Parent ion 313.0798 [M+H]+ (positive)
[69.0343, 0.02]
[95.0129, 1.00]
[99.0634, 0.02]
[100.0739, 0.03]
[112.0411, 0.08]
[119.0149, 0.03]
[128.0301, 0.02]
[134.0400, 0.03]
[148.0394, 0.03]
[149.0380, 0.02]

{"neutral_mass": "312.0722", "formula": "C14H11F3N2O3", "smiles": "O=C(CCNC(=O)c1ccco1)Nc1ccc(F)c(F)c1F", "instrument": "Bruker timsTOF Pro 2", "collision_energy": "60 eV", "ccs": "166.8"}
